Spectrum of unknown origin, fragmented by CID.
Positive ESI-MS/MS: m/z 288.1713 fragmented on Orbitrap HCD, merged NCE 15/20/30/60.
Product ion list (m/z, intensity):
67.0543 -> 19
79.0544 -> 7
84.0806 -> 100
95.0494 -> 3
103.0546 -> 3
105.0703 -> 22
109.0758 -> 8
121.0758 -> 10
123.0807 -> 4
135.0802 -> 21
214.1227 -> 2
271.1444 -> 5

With [M+H]+ as the ion type, we get M = 288.1713 - 1.0073 = 287.1640.
The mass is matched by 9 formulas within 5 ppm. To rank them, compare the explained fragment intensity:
C16H21N3O2 +2.3 ppm, 100%
C13H22FN3O3 -1.7 ppm, 97%
C14H26NO3P -3.5 ppm, 86%
C9H21N9S -0.1 ppm, 85%
C7H23FN7O2P +1.9 ppm, 77%
Going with C16H21N3O2 here - most fragments fit it, +2.3 ppm off, RDBE 8.
Diagnostic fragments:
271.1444 C16H19N2O2+, loss of ammonia (H3N)
135.0802 C9H11O+, loss of C7H11N3O
123.0807 C8H11O+, loss of C8H11N3O
121.0758 C7H9N2+, loss of C9H13NO2
109.0758 C6H9N2+, loss of C10H13NO2
105.0703 C8H9+, loss of C8H13N3O2
84.0806 C5H10N+, loss of C11H12N2O2
79.0544 C6H7+, loss of C10H15N3O2
67.0543 C5H7+, loss of C11H15N3O2
Give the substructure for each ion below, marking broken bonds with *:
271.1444 *C1(c2noc(COc3cc(C)ccc3C)n2)CCCC1
135.0802 *COc1cc(C)ccc1C
123.0807 *Oc1cc(C)ccc1C
105.0703 *c1cc(C)ccc1C
Best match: Cc1ccc(C)c(OCc2nc(C3(N)CCCC3)no2)c1 [C16H21N3O2]
